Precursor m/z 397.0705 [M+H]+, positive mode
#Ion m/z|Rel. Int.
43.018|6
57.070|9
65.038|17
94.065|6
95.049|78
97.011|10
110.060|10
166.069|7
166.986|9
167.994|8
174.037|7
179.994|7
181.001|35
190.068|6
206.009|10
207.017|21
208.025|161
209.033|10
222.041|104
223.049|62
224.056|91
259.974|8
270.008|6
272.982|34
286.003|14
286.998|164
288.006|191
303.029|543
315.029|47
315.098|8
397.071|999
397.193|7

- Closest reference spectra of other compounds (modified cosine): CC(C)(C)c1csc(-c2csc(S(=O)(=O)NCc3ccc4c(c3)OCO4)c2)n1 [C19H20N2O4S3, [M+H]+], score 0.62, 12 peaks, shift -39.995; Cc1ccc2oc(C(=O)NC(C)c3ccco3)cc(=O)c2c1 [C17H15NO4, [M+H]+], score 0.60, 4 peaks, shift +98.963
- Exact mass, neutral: 396.0636
- Anyone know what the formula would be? C17H20N2O3S3
- Peak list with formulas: 303.029 C11H15N2O2S3+, 288.006 C10H12N2O2S3+, 286.998 C10H11N2O2S3+
- Detected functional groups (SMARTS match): sulfonamide; furan; thiophene; thiazole
- Structure, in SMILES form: Cc1ccc(CNS(=O)(=O)c2cc(-c3nc(C(C)(C)C)cs3)cs2)o1
- Instrument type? Orbitrap ID-X, MSn scans merged into one pseudo-MS2
- CE: NCE 15/20/30/40/60 merged
